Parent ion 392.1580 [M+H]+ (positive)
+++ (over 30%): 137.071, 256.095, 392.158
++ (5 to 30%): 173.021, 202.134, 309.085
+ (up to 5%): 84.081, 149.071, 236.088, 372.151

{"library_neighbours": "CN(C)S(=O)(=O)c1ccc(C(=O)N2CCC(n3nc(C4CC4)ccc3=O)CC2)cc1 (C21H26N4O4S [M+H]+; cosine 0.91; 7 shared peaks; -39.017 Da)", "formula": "C20H20F3N3O2", "smiles": "O=C(c1cccc(C(F)(F)F)c1)N1CCC(n2nc(C3CC3)ccc2=O)CC1", "instrument": "Orbitrap ID-X", "collision_energy": "20% (normalized)"}
